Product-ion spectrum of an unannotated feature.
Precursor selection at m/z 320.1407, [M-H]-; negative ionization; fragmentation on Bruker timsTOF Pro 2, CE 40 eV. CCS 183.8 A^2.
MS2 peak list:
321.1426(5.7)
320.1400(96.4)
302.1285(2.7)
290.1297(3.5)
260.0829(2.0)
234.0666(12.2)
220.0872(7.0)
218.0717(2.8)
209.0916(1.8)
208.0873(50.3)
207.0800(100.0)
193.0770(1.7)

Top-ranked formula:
C19H19N3O2
Structure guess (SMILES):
O=C(Nc1ccc2[nH]c(-c3ccccc3)nc2c1)C1CCCOC1
Molecule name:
N-(2-phenyl-1H-1,3-benzodiazol-5-yl)oxane-3-carboxamide
